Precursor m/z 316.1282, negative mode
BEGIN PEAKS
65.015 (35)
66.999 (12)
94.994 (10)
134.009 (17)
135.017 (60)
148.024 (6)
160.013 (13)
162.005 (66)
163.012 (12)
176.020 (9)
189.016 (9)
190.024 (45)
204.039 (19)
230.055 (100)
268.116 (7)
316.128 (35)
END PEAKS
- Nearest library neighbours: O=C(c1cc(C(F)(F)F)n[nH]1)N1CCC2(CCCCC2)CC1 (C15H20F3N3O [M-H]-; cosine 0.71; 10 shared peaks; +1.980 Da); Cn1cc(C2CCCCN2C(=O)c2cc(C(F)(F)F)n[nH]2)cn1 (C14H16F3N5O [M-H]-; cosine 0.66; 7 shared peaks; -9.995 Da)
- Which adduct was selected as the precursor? [M-H]-
- Best-fit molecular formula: C14H18F3N3O2
- Peak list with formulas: 230.055 C9H7F3N3O-, 204.039 C7H5F3N3O-, 190.024 C6H3F3N3O-, 162.005 C5HF3N2O-, 135.017 C4H2F3N2-
- Molecular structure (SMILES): O=C(c1cc(C(F)(F)F)n[nH]1)N1CCC(C2CCOCC2)C1
- Which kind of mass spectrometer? Bruker timsTOF Pro 2
- CE: 60 eV
- CCS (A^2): 175.2
